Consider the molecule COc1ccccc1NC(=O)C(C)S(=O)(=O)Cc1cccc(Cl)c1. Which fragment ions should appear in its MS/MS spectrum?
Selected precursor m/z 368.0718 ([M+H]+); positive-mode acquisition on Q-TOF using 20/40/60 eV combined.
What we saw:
strong (over 30%): 108.0451 [C6H6NO+] 123.0687 [C7H9NO+] 125.0160 [C7H6Cl+] 179.0948 [C10H13NO2+]. medium (5 to 30%): 80.0496 [C5H6N+] 89.0388 [C7H5+] 124.0761 [C7H10NO+] 148.0765 [C9H10NO+] 150.0556 [C8H8NO2+] 161.0843 [C10H11NO+] 162.0912 [C10H12NO+] 247.0761 248.0842 286.0997 303.1029 304.1093 350.0617 [C17H17ClNO3S+] 368.0730 [C17H19ClNO4S+].
CCS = 172.1
